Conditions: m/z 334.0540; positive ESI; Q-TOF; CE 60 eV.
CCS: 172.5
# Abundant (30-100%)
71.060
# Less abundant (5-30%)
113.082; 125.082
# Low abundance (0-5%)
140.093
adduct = [M+H]+
neutral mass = 333.0463
precursor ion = C11H14ClFN5O2S+
fragments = 125.082 C5H9N4+; 113.082 C4H9N4+
formula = C11H13ClFN5O2S
rdbe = 7
groups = aniline nitrogen; sulfonamide; benzene ring; aryl fluoride; aryl chloride
smiles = CN(C)c1nnc(CNS(=O)(=O)c2cc(Cl)ccc2F)[nH]1
